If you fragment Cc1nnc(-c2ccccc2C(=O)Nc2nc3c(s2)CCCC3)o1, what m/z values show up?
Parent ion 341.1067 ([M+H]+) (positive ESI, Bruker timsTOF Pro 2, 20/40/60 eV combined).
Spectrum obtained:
90.0344,17 "C6H4N+"
102.0343,3 "C7H4N+"
105.0342,14 "C7H5O+"
130.0299,18 "C8H4NO+"
146.0246,7
160.0402,5
187.0514,100 "C10H7N2O2+"
299.0971,7 "C15H15N4OS+"
341.1071,49 "C17H17N4O2S+"
CCS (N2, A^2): 178.3
